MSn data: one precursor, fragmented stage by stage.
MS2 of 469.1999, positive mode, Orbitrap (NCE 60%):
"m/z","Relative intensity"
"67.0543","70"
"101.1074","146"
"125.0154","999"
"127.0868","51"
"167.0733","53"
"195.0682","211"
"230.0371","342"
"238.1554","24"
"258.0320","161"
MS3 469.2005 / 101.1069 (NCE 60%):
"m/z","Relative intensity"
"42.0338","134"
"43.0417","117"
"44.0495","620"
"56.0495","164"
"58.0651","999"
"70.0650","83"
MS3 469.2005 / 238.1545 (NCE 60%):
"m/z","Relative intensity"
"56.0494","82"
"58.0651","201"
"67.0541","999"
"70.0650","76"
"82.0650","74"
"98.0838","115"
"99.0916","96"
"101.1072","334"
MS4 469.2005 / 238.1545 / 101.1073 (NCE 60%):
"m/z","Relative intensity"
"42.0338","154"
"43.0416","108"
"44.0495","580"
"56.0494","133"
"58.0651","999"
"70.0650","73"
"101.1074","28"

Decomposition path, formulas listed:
C25H30ClN4O3+, minus C20H17ClN2O3 gives C5H13N2+
C25H30ClN4O3+, minus C13H10ClNO gives C12H20N3O2+, minus C7H7NO2 gives C5H13N2+
Q: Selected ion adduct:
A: [M+H]+
Q: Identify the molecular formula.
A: C25H29ClN4O3
Q: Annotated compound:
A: 1-(1-{4-[(4-CHLOROPHENYL)METHYL]-4H-FURO[3,2-B]PYRROLE-5-CARBONYL}PIPERIDINE-4-CARBONYL)-4-METHYLPIPERAZINE
Q: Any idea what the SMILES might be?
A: c1cc(Cn2c(C(=O)N3CCC(C(=O)N4CCN(C)CC4)CC3)cc3occc32)ccc1Cl
